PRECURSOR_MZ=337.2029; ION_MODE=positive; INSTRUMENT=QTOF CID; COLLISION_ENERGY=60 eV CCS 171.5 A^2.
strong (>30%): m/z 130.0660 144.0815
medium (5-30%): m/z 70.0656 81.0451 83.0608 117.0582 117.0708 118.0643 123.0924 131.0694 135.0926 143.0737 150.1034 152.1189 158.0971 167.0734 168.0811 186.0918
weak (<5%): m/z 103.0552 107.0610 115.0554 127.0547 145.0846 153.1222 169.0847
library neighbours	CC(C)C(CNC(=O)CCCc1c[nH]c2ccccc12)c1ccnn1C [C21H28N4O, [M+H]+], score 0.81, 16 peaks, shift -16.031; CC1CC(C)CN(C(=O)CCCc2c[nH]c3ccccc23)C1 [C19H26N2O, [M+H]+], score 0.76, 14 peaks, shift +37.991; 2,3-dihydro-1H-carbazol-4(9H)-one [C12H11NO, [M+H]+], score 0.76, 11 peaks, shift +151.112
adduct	[M+H]+
candidate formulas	C20H24N4O (+1.8 ppm), C19H29ClN2O (-3.6 ppm), C13H21FN10 (+6.4 ppm), C13H29N4O4P (+8.9 ppm); 26 CHNOPSFCl formulas within 10 ppm
formula	C20H24N4O
fragments	168.0811 C12H10N+; 152.1189 C8H14N3+; 144.0815 C10H10N+; 143.0737 C10H9N+; 130.0660 C9H8N+; 123.0924 C7H11N2+; 83.0608 C4H7N2+; 81.0451 C4H5N2+
diagnostic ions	130.0660 = indolylmethyl (quinolinium)
smiles	O=C(CCCc1c[nH]c2ccccc12)N1CCCC(c2ccn[nH]2)C1
